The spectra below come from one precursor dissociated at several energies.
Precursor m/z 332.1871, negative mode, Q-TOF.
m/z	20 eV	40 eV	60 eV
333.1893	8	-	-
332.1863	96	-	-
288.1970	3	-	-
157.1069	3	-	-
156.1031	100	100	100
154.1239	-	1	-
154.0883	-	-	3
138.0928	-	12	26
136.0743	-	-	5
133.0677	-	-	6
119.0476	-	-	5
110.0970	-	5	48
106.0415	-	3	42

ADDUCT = [M-H]-
FRAGMENTS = 156.1031 C8H14NO2-; 138.0928 C8H12NO-; 110.0970 C7H12N-; 106.0415 C7H6O-
FORMULA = C19H27NO4
SMILES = C1(CCC(=O)O)CCCCN1C(=O)CCCc1ccc(OC)cc1
